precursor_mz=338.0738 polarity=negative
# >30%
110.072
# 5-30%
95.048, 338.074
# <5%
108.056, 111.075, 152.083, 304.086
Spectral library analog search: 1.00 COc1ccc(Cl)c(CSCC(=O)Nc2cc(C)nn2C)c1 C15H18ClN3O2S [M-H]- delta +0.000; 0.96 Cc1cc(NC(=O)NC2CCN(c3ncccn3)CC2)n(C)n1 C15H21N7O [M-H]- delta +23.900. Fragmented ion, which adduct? [M-H]-. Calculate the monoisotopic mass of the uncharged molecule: 339.0808. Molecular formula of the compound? C15H18ClN3O2S. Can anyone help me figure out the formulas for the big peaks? 152.083 C7H10N3O-, 110.072 C5H8N3-. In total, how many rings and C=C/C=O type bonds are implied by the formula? 8. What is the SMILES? COc1ccc(CSCC(=O)Nc2cc(C)nn2C)cc1Cl. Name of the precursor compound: 2-{[(3-chloro-4-methoxyphenyl)methyl]sulfanyl}-N-(1,3-dimethyl-1H-pyrazol-5-yl)acetamide. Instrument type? Bruker timsTOF Pro 2. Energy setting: stepped 20/40/60 eV. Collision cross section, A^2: 193.2.
